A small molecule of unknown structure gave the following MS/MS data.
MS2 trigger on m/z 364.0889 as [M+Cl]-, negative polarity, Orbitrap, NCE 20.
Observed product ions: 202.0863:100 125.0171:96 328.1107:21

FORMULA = C17H19N3O2S
SMILES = Cc1ccc(NC(=O)CCC(=O)NN=Cc2cccs2)cc1C
